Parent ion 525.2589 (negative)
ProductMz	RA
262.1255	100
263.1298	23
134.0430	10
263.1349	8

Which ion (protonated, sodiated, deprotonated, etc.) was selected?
[2M-H]-
Determine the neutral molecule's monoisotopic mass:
263.1333
Deduce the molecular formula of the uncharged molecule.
C12H19F2NO3
Structure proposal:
CC(C)CC(CNC(=O)C1(C)CC1(F)F)C(=O)O
Which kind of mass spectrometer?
Bruker timsTOF Pro 2
Collision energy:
40 eV
Collision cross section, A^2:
221.9
